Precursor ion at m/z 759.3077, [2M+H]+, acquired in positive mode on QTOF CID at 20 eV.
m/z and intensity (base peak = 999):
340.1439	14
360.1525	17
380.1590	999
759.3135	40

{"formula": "C19H20F3N3O2", "precursor_ion": "C38H41F6N6O4+"}
